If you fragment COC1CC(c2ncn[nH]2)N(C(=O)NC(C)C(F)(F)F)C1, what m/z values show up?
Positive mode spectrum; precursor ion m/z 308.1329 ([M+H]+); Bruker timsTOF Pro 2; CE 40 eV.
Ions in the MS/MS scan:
Tall: 68.050 [C4H6N+], 70.040 [C2H4N3+], 96.056, 100.040 [C4H6NO2+], 120.056 | Medium: 70.029 [C3H4NO+], 74.060 [C3H8NO+], 100.076 [C5H10NO+], 137.083 [C6H9N4+], 169.109 [C7H13N4O+] | Short: 78.034 [C5H4N+], 122.072
Collision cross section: 164.7
